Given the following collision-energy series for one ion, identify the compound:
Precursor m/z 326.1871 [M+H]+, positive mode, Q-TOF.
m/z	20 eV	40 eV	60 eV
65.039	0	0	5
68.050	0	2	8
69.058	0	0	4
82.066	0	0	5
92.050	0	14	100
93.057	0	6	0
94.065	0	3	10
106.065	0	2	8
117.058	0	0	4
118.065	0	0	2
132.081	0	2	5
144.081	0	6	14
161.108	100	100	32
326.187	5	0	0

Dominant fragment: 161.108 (C10H13N2+) at low energy, 92.050 (C6H6N+) at high energy.
{"fragments": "161.108 C10H13N2+, 144.081 C10H10N+, 92.050 C6H6N+", "formula": "C19H23N3O2", "smiles": "COc1ccc(C)cc1NC(=O)C1CCCN1Cc1ccccn1"}
